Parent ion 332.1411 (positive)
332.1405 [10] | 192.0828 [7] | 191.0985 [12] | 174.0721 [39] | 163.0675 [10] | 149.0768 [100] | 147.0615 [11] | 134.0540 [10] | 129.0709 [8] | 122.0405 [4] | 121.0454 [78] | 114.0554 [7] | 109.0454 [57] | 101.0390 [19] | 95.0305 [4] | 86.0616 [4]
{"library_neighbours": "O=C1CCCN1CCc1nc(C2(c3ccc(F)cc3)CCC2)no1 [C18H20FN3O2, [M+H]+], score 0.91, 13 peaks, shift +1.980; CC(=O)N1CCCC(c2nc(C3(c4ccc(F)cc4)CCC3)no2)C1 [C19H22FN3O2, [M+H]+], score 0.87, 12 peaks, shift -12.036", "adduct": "[M+H]+", "neutral_mass": "331.1332", "formula": "C17H18FN3O3", "fragments": "149.0768 C10H10F+, 121.0454 C8H6F+, 109.0454 C7H6F+", "diagnostic_ions": "109.0454 = fluorobenzyl", "groups": "amide, benzene ring, aryl fluoride", "smiles": "c1cc(F)ccc1C1(c2noc(C3CCC(C(N)=O)O3)n2)CCC1", "instrument": "Bruker timsTOF Pro 2", "collision_energy": "20/40/60 eV combined", "ccs": "172.4"}
